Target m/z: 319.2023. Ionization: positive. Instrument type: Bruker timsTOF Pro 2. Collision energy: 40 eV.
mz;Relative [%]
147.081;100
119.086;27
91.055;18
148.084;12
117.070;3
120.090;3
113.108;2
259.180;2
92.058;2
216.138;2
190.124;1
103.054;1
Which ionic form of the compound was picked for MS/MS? [M+H]+. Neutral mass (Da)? 318.1943. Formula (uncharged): C18H26N2O3. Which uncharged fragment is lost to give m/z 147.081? C8H16N2O2. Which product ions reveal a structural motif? 91.055 = benzyl/tropylium. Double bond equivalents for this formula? 7. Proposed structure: CC(C)c1cccc(C(=O)N2CCN(C(C)CC(=O)O)CC2)c1.
